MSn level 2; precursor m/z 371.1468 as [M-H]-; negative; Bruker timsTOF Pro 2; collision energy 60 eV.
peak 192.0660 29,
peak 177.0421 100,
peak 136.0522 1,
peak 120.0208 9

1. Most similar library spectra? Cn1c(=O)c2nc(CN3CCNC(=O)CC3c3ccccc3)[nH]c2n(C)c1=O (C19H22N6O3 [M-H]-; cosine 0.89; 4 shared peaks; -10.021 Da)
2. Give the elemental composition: C17H20N6O4
3. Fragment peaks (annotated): 177.0421 C7H5N4O2-
4. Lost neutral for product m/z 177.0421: C10H14N2O2
5. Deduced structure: Cn1c(=O)c2[nH]c(CN3CCN(C(=O)c4ccco4)CC3)nc2n(C)c1=O
6. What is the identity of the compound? 8-{[4-(furan-2-carbonyl)piperazin-1-yl]methyl}-1,3-dimethyl-2,3,6,7-tetrahydro-1H-purine-2,6-dione
